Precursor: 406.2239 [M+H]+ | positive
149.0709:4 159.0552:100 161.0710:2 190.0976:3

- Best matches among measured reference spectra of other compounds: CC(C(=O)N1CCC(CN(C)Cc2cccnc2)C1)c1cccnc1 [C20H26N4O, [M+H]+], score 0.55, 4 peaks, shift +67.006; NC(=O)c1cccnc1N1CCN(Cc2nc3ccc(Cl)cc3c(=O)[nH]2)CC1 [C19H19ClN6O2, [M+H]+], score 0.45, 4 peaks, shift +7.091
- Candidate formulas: C23H27N5O2 (+0.4 ppm), C17H32ClF4N3O (-0.9 ppm), C18H28ClN9 (+2.5 ppm); 35 CHNOPSFCl formulas within 5 ppm
- Formula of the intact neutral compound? C23H27N5O2
- Chemical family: N-acylpiperidines
- Best-matching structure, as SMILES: Cc1nc2ccc(C(=O)N3CCC4(CC3)CC(=O)c3c(cnn3C(C)C)C4)cc2[nH]1
- Which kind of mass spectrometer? Orbitrap ID-X
- CE: 60% (normalized)
